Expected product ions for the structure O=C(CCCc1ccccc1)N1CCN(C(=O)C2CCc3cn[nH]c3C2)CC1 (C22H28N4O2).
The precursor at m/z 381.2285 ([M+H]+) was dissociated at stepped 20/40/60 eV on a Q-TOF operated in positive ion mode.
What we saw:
strong (>30%): 87.0913 [C4H11N2+] 121.0762 [C7H9N2+] 381.2296 [C22H29N4O2+]
medium (5-30%): 91.0542 [C7H7+] 94.0651 [C6H8N+] 129.0699 [C10H9+] 147.0806 [C10H11O+] 233.1651 [C14H21N2O+] 235.1555 [C12H19N4O+]
weak (<5%): 77.0381 [C6H5+] 128.0622 [C10H8+] 149.0711 [C8H9N2O+]
Collision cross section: 182.3
